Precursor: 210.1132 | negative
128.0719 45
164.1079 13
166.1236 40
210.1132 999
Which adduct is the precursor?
[M-H]-
Deduce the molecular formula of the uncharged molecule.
C11H17NO3
What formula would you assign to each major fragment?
166.1236 C10H16NO-, 128.0719 C6H10NO2-
Anyone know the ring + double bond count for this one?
4
Structure, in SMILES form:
CC1CC1C(=O)N1CCCCC1C(=O)O
Which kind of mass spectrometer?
Orbitrap ID-X
Energy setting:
NCE 20
